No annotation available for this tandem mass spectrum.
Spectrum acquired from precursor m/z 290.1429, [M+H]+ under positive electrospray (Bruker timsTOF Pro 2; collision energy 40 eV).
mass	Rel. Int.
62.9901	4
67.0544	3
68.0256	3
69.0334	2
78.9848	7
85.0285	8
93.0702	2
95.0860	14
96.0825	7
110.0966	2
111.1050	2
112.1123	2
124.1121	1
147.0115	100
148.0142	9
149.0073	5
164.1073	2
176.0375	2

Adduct [M+H]+ -> M = 290.1429 - 1.0073 = 289.1356 Da
Accurate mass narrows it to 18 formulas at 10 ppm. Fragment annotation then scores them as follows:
C12H21FN3O2P +0.3 ppm, 89%
C11H17F2N5O2 +2.0 ppm, 86%
C13H23NO4S +2.9 ppm, 92%
The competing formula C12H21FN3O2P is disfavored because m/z 62.9901, explained by C13H23NO4S as CH3OS+, is not a subformula ion of it.
Selected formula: C13H23NO4S (error +2.9 ppm, RDBE 3).
Assigned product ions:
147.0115 C5H7O3S+, loss of C8H17NO
96.0825 C6H10N+, loss of C7H14O4S
95.0860 C7H11+, loss of C6H13NO4S
78.9848 CH3O2S+, loss of C12H21NO2
62.9901 CH3OS+, loss of C12H21NO3
Here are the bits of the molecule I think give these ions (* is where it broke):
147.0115 *C(=O)C1(S(C)(=O)=O)CC1
78.9848 *S(C)(=O)=O
Structure: COC1CCN(C(=O)C2(S(C)(=O)=O)CC2)CC1(C)C (C13H23NO4S).
